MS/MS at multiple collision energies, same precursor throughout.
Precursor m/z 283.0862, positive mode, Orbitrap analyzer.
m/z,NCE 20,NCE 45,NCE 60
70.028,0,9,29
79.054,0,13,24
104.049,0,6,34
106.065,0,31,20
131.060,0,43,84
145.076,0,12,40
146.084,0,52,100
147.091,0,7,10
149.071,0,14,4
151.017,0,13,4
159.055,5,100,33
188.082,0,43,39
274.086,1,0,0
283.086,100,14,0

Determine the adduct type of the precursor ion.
[M+H]+
What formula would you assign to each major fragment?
188.082 C10H10N3O+; 159.055 C9H7N2O+; 151.017 C3H7N2O3S+; 131.060 C8H7N2+; 70.028 C3H4NO+
What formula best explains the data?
C11H14N4O3S
Canonical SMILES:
Cc1c(C(=O)NCCS(N)(=O)=O)ccc2cncn12
